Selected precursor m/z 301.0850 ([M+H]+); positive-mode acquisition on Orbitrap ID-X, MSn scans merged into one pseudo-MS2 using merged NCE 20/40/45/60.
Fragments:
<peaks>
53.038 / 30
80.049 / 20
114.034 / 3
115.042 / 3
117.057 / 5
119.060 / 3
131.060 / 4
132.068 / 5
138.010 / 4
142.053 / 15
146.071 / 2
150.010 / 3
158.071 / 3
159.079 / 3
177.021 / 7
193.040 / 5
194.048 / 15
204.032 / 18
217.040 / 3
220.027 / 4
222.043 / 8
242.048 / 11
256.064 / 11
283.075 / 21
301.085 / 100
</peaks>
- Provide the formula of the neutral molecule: C15H13ClN4O
- SMILES: N#CC1(CC(=O)Nc2ccn(-c3ccccc3Cl)n2)CC1
